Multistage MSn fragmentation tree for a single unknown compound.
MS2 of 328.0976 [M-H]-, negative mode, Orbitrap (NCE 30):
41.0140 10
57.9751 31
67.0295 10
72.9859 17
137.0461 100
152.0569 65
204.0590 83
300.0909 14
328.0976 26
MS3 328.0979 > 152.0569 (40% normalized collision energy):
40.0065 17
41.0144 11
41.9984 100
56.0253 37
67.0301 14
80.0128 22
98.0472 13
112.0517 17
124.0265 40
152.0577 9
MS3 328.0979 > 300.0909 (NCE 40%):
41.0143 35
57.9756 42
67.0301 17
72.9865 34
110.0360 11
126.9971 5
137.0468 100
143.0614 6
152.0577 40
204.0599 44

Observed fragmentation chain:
C14H14N7OS- -(N2)-> C14H14N5OS-
Formula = C14H15N7OS
Smiles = CC(C(=O)Nc1nnc(CCc2ccccc2)s1)n1cnnn1
